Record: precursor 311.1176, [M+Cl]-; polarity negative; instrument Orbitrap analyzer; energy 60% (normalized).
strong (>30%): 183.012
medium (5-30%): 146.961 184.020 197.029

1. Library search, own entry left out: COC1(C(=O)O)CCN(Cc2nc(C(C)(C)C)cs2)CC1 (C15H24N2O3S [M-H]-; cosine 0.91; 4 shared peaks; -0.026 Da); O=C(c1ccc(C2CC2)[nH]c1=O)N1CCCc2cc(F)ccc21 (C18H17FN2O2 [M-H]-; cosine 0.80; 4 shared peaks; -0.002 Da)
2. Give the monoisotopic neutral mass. 276.1474
3. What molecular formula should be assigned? C15H20N2O3
4. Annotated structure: O=C(NCCC1(O)CCC1)Nc1cccc2c1CCO2
